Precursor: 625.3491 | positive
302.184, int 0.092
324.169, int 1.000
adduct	[2M+Na]+
formula	C17H23N3O2
fragments	324.169 C17H23N3NaO2+
instrument	Bruker timsTOF Pro 2
collision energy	20 eV
ccs	238.8
